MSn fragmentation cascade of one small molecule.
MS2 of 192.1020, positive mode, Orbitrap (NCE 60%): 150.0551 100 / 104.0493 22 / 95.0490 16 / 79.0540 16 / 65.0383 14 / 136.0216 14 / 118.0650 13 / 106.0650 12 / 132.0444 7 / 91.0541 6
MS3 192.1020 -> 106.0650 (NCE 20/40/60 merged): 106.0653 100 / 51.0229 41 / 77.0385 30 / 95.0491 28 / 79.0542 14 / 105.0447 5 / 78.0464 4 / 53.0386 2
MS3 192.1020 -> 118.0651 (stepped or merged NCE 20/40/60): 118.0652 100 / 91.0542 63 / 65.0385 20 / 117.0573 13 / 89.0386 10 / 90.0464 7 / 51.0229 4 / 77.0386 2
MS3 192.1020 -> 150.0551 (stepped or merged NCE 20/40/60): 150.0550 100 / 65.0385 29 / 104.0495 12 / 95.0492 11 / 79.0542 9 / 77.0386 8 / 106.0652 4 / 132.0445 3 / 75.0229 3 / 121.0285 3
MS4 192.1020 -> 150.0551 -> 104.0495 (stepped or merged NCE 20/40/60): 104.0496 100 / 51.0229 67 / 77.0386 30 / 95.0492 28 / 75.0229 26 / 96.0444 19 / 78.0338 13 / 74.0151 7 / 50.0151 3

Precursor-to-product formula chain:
C11H14NO2+ -(C4H6O2)-> C7H8N+
C11H14NO2+ -(C3H6O2)-> C8H8N+
C11H14NO2+ -(C3H6)-> C8H8NO2+ -(CH2O2)-> C7H6N+
adduct	[M+H]+
formula	C11H13NO2
smiles	O=C(O)c1cccc(N2CCCC2)c1
